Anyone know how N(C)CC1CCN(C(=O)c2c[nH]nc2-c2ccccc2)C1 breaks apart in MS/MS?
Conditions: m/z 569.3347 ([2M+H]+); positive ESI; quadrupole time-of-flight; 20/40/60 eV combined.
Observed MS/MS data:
84.082 52
115.124 153
171.056 243
171.066 30
285.172 1000
